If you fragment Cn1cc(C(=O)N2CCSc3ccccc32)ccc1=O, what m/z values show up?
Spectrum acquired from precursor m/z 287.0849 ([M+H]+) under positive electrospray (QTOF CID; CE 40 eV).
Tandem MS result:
strong (>30%): 109.053 [C6H7NO+] 136.040 [C7H6NO2+] 138.055 [C7H8NO2+] 227.082 [C13H11N2O2+] 259.054 [C13H11N2O2S+] 287.085 [C15H15N2O2S+]
medium (5-30%): 108.045 [C6H6NO+] 244.031 [C12H8N2O2S+]
Ion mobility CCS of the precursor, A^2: 164.0
